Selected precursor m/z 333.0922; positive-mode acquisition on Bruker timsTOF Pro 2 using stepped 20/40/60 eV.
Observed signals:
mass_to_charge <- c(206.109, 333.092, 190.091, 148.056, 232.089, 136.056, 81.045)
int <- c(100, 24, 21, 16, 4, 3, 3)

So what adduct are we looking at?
[M+H]+
Neutral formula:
C16H14ClFN4O
Tentative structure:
Cc1nccn1-c1ccc(CNC(=O)c2cc(Cl)c[nH]2)cc1F
